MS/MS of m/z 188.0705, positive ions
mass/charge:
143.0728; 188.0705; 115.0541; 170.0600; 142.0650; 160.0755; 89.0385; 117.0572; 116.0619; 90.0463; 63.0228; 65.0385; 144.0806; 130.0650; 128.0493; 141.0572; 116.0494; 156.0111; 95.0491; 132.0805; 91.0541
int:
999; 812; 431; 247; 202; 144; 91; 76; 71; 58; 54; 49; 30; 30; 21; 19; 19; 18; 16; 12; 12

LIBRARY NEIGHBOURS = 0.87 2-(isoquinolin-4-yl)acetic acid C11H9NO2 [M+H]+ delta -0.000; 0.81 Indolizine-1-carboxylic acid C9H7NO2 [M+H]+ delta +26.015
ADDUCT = [M+H]+
CANDIDATE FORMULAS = C11H9NO2 (-0.6 ppm), C6H10ClN5 (+4.0 ppm)
FORMULA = C11H9NO2
FRAGMENTS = 170.0600 C11H8NO+; 160.0755 C10H10NO+; 144.0806 C10H10N+; 143.0728 C10H9N+; 142.0650 C10H8N+
NEUTRAL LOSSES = H2O (water) to 170.0600; CO (carbon monoxide) to 160.0755; CO2 (carbon dioxide) to 144.0806; CH2O2 (formic acid (or H2O + CO)) to 142.0650
SMILES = c12ccccc1ncc(CC(=O)O)c2
NAME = 2-(QUINOLIN-3-YL)ACETIC ACID
INSTRUMENT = Orbitrap ID-X, MSn scans merged into one pseudo-MS2
COLLISION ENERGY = stepped or merged NCE 20/30/40/45/60
